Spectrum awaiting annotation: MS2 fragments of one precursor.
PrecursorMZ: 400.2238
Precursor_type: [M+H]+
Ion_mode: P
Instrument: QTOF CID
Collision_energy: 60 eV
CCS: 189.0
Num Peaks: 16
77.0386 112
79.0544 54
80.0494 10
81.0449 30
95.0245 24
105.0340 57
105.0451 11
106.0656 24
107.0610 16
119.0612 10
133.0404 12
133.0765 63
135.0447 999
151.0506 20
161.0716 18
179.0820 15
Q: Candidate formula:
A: C22H29N3O4
Q: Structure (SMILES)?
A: CCN(Cc1ccc2c(c1)OCO2)C(=O)C1CCCOC1c1ccnn1C(C)C
